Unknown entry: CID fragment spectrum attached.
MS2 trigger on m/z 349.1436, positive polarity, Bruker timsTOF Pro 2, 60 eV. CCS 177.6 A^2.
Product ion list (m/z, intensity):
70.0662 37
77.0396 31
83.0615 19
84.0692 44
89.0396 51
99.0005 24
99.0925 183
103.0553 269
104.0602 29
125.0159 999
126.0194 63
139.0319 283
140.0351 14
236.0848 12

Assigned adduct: [M+H]+. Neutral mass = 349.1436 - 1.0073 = 348.1363 Da.
Accurate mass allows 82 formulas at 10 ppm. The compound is C17H21ClN4O2 (+2.9 ppm, 9 rings plus double bonds).
Product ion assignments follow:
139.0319 C8H8Cl+, loss of C9H14N4O2
125.0159 C7H6Cl+, loss of C10H16N4O2; chlorobenzyl
103.0553 C8H7+, loss of C9H15ClN4O2
99.0925 C5H11N2+, loss of C12H11ClN2O2
89.0396 C7H5+, loss of C10H17ClN4O2
84.0692 C4H8N2+, loss of C13H14ClN2O2
77.0396 C6H5+, loss of C11H17ClN4O2; phenyl
70.0662 C4H8N+, loss of C13H14ClN3O2
Fragmentation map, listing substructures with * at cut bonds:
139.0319 *CCc1ccc(Cl)cc1
125.0159 *Cc1ccc(Cl)cc1
103.0553 *CCc1ccc(*)cc1
99.0925 *CN1CCN(*)CC1
Result: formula C17H21ClN4O2, SMILES Cc1nc(CN2CCN(C(=O)CCc3ccc(Cl)cc3)CC2)no1
